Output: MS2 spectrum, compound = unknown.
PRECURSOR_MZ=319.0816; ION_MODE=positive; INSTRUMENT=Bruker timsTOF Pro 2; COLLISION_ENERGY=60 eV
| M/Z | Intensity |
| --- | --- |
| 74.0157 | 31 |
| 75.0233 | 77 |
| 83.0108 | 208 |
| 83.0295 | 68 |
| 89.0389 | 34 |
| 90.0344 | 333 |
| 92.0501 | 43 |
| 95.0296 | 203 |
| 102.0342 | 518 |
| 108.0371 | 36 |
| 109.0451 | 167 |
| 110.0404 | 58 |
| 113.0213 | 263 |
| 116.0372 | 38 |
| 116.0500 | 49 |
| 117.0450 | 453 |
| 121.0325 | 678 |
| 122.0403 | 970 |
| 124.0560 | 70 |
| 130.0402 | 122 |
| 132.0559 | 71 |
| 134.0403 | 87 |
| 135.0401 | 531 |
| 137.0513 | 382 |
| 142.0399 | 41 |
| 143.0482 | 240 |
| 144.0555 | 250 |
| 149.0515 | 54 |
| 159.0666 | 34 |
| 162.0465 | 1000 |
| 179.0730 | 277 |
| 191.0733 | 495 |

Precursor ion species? [M+H]+
What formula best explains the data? C12H10F4N4O2
Translate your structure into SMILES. O=C(COCC(F)(F)F)Nc1nc(-c2ccccc2F)n[nH]1
